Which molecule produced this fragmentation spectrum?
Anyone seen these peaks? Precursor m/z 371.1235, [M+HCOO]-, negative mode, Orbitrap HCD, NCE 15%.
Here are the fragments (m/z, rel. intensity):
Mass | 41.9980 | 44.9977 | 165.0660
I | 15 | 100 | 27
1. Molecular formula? C18H18N2O4
2. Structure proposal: COc1cccc(NC(=O)NCC(c2ccco2)c2ccco2)c1
3. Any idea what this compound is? 1-(2,2-di(furan-2-yl)ethyl)-3-(3-methoxyphenyl)urea
